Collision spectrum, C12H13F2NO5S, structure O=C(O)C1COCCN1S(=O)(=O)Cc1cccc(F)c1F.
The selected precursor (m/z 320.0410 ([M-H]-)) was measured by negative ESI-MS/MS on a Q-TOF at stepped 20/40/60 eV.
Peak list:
79.9579, 2%
107.0309, 7%
126.0290, 16%
127.0369, 100%
130.0514, 73%
169.9845, 21%
172.9869, 2%
189.9904, 17%
190.9983, 27%
232.0250, 9%
240.0845, 7%
256.0435, 2%
276.0512, 73%
320.0423, 47%
Ion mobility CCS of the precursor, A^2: 163.2
